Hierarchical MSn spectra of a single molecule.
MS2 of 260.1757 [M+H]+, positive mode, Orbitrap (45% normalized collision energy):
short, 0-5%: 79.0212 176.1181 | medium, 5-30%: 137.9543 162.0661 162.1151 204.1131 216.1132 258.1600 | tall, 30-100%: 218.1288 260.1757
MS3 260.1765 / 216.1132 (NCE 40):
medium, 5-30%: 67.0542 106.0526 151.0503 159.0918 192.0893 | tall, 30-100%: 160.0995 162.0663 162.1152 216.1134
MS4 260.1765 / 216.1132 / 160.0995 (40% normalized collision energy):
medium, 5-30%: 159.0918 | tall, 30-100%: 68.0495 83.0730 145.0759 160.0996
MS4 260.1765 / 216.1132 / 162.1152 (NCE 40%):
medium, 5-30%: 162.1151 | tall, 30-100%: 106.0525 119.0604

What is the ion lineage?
C15H22N3O+, minus C3H8 gives C12H14N3O+, minus C2H2NO gives C10H12N2+
C15H22N3O+, minus C3H8 gives C12H14N3O+, minus C2NO gives C10H14N2+
FORMULA: C15H21N3O
SMILES: CC1CN(C(=O)c2ccnc(N3CCC(C)C3)c2)C1
